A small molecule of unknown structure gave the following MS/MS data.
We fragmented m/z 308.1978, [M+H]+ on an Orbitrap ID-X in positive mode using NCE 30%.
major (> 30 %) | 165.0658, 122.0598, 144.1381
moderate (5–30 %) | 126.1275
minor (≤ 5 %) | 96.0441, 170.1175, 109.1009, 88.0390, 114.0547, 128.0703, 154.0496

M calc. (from [M+H]+): 308.1978 - 1.0073 = 307.1905 Da
Even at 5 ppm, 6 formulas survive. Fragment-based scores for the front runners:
C13H26FN3O4 -0.7 ppm, 28%
C9H25N9OS +0.8 ppm, 74%
C16H25N3O3 +3.0 ppm, 100%
Unlike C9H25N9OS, C16H25N3O3 can explain m/z 114.0547, namely as C5H8NO2+.
C16H25N3O3 explains the most fragment signal, so it is taken as the formula (+3.0 ppm, 6 rings plus double bonds).
The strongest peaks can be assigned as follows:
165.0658 C8H9N2O2+, loss of C8H17NO
144.1381 C8H18NO+, loss of C8H8N2O2
126.1275 C8H16N+, loss of C8H10N2O3
122.0598 C7H8NO+, loss of C9H18N2O2
Putative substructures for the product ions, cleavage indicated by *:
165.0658 *C(=O)NCc1ccc(OC)cn1
144.1381 *N1CCC(O)CC(C)(C)C1
126.1275 *C1CCN(*)CC(C)(C)C1
122.0598 *Cc1ccc(OC)cn1
ID: COc1ccc(CNC(=O)N2CCC(O)CC(C)(C)C2)nc1  FORMULA: C16H25N3O3
Closely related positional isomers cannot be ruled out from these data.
